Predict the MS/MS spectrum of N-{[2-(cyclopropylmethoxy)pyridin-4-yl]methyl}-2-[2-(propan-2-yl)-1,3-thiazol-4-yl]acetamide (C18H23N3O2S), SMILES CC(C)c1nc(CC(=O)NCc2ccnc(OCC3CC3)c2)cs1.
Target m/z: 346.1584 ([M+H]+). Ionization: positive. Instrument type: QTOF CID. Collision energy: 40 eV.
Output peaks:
>30%:
125.072; 140.054; 168.048
5-30%:
80.050; 108.045; 292.112
<5%:
70.996; 274.102
CCS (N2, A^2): 187.2
